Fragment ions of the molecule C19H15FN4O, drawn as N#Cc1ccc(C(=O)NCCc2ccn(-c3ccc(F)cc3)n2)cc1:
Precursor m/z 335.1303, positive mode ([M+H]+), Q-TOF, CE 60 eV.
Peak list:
- TALL (above 30% of base peak): 102.0342 [C7H4N+]
- MEDIUM (5-30%): 75.0231 [C6H3+]; 95.0294 [C6H4F+]; 109.0451 [C7H6F+]; 122.0405; 130.0293 [C8H4NO+]; 130.0406; 135.0482; 148.0562; 189.0827 [C11H10FN2+]
- SHORT (below 5%): 115.0546; 136.0562
